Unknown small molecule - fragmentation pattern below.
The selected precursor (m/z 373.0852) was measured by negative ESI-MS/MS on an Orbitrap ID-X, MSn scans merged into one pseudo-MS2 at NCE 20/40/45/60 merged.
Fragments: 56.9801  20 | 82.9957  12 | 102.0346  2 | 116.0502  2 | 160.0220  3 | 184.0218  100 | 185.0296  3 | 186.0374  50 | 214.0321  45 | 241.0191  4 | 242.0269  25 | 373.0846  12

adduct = [M-H]-
formula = C18H18N2O5S
smiles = O=C(C1=C(O)C(=O)N(CCOCCO)C1c1ccccn1)c1cccs1
